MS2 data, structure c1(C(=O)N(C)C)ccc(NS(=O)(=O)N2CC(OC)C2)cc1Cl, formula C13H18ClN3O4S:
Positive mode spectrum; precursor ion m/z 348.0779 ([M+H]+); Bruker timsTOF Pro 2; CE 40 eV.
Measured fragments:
197.048	100	C9H10ClN2O+
161.071	89	C9H9N2O+
162.079	49
261.010	42	C9H10ClN2O3S+
133.077	33	C8H9N2+
154.006	23	C7H5ClNO+
169.054	18
151.990	10	C7H3ClNO+
